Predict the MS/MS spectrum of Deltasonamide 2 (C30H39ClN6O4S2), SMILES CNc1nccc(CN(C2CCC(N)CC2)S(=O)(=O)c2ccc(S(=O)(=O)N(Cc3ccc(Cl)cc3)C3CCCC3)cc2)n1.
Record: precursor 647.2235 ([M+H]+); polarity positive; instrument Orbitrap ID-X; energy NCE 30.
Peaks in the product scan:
m/z | intensity
98.0961 | 1.00
125.0149 | 0.22
81.0695 | 0.17
235.1794 | 0.07
